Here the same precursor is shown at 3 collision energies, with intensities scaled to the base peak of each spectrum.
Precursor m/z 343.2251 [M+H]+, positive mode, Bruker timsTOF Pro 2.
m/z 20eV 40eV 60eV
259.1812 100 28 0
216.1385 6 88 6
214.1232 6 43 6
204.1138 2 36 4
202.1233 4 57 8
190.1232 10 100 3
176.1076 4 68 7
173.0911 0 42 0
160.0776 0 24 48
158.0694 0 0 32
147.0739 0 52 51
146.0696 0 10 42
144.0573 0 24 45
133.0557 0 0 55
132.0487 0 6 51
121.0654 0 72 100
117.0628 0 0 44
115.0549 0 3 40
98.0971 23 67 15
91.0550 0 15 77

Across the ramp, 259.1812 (C16H23N2O+) is the base peak at the low end and 121.0654 (C8H9O+) at the high end.
Q: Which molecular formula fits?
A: C18H26N6O
Q: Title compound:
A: 1-cyclopropyl-2-(3-methoxyphenyl)-N-[1-(1-methyl-1H-1,2,3,4-tetrazol-5-yl)ethyl]pyrrolidin-3-amine
Q: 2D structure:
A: COc1cccc(C2C(NC(C)c3nnnn3C)CCN2C2CC2)c1
